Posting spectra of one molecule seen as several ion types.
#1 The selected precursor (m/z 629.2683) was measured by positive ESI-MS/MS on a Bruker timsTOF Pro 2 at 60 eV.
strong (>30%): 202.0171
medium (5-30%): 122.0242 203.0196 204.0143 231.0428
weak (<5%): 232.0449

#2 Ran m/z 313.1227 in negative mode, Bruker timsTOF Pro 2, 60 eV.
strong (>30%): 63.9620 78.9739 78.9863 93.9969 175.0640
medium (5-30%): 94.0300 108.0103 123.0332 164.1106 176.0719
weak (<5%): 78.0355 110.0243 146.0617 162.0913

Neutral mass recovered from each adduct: 314.1305 from 629.2683 as [2M+H]+, 314.1300 from 313.1227 as [M-H]-.
formula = C14H22N2O4S
fragments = from the [M-H]- precursor, 175.0640 C10H9NO2-, 93.9969 CH4NO2S-, 78.9863 CH3O2S-, 78.9739 HNO2S-, 63.9620 O2S-
smiles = CC1(C)CN(C(=O)c2ccc(CNS(C)(=O)=O)o2)C1(C)C
